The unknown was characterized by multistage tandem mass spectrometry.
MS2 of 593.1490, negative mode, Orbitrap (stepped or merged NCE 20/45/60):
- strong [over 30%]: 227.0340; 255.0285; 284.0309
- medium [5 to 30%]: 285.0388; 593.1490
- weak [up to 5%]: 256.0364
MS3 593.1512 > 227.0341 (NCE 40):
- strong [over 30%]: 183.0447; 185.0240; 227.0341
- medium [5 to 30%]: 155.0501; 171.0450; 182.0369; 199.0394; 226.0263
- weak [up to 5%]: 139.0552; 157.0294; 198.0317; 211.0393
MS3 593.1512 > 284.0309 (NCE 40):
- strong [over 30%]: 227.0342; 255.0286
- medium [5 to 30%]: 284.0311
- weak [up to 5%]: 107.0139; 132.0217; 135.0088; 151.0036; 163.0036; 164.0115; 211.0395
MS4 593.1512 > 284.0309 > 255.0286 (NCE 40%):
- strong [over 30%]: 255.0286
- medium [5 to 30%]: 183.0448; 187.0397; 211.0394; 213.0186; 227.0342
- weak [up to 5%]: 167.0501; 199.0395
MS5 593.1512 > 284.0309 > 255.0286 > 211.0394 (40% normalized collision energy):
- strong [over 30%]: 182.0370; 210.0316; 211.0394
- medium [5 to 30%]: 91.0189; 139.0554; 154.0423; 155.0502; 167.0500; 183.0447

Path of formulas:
C27H29O15- -(C12H21O9)-> C15H8O6- -(CHO)-> C14H7O5- -(CO2)-> C13H7O3-
1. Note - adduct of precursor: [M-H]-
2. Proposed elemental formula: C27H30O15
3. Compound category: Phenylpropanoids and polyketides > Flavonoids > Flavonoid glycosides
4. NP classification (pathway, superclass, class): Shikimates and Phenylpropanoids / Flavonoids / Flavonols
5. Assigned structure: CC1OC(OC2C(Oc3cc(O)c4c(=O)c(O)c(-c5ccc(O)cc5)oc4c3)OC(CO)C(O)C2O)C(O)C(O)C1O
6. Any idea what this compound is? kaempferol-7-O-hexosyl(1-2)deoxyhexoside
